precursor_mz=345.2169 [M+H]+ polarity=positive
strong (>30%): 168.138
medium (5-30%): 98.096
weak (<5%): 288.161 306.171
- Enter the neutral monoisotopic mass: 344.2100
- Deduce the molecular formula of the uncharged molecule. C20H28N2O3
- Which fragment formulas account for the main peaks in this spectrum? 288.161 C17H22NO3+, 168.138 C10H18NO+, 98.096 C6H12N+
- Common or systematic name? 4-[(1-BUTANOYLPIPERIDIN-3-YL)METHOXY]-N-CYCLOPROPYLBENZAMIDE
- SMILES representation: C1(NC(=O)c2ccc(OCC3CCCN(C(=O)CCC)C3)cc2)CC1
- Instrument: Orbitrap ID-X
- Energy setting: NCE 30
